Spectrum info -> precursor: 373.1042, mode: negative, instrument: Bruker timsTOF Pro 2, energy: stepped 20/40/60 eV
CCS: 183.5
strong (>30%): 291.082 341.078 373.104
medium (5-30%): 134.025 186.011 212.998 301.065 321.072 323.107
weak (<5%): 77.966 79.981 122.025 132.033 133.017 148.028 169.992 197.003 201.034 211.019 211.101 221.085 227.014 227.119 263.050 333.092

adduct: [M-H]-
neutral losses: CH4O (methanol) to 341.078
formula: C16H20F2N2O4S
rdbe: 7
groups: amide; methoxy; sulfonamide; benzene ring
smiles: COc1ccc(S(N)(=O)=O)cc1NC(=O)CC12CCCCC1C2(F)F
